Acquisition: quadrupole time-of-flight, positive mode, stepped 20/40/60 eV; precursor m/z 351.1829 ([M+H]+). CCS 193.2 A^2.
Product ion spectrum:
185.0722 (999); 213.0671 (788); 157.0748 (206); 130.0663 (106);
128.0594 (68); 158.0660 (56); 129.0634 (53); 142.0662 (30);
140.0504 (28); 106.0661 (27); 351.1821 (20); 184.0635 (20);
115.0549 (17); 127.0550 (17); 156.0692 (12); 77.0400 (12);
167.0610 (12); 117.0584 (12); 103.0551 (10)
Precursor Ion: C20H23N4O2+
Formula: C20H22N4O2
Rdbe: 12
Groups: amide; nitrile; benzene ring
Smiles: N#CC1CCC(CNC(=O)Cn2nc(-c3ccccc3)ccc2=O)CC1
